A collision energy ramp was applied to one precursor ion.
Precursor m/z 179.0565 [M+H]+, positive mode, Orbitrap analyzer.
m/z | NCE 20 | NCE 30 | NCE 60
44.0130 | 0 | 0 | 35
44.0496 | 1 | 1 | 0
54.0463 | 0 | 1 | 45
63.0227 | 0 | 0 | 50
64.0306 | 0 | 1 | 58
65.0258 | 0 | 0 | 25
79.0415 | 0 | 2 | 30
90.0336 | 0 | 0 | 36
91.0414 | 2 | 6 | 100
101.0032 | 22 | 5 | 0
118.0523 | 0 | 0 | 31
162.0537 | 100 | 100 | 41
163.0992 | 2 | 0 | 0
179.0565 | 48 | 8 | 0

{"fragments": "162.0537 C7H6N4O+", "formula": "C7H6N4O2", "name": "Tirapazamine", "smiles": "Nc1n[n+]([O-])c2ccccc2[n+]1[O-]"}
